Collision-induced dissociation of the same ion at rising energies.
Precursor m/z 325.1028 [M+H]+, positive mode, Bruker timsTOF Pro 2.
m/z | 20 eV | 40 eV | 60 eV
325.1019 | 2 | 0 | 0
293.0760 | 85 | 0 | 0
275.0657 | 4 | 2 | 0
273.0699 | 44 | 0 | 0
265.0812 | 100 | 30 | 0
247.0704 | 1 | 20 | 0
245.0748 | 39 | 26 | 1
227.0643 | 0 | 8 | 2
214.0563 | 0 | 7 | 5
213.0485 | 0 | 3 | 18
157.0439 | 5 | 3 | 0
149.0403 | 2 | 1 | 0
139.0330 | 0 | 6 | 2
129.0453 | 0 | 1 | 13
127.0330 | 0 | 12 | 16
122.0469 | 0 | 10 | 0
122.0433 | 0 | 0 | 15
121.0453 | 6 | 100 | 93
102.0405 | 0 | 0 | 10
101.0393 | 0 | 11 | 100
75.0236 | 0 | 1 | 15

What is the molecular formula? C15H17FN2O3S
What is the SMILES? COC(C)(C(=O)Nc1nc(CCO)cs1)c1ccccc1F
Library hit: 2-(2-fluorophenyl)-N-[4-(2-hydroxyethyl)-1,3-thiazol-2-yl]-2-methoxypropanamide
